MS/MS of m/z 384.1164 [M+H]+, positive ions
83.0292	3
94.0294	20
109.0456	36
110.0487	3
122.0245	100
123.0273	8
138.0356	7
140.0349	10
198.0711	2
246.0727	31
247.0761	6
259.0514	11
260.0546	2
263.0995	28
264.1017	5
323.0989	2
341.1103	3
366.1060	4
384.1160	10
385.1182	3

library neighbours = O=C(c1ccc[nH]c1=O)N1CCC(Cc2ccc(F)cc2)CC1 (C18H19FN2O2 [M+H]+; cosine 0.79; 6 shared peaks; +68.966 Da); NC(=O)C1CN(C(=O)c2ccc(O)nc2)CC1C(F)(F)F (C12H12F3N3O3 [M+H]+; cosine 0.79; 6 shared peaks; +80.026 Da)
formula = C20H15F2N3O3
smiles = NC(=O)c1ccc(NC(=O)c2cccnc2OCc2ccccc2F)cc1F
instrument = Bruker timsTOF Pro 2
collision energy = stepped 20/40/60 eV
ccs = 188.1
